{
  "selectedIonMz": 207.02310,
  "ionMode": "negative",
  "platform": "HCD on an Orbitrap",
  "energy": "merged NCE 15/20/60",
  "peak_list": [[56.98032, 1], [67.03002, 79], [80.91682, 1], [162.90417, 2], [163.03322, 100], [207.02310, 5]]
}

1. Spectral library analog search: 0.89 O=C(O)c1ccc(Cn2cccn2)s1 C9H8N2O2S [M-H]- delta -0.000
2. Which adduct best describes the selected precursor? [M-H]-
3. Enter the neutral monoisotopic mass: 208.0306
4. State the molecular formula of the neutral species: C9H8N2O2S
5. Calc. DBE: 7
6. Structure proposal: O=C(O)c1cc(Cn2cccn2)cs1
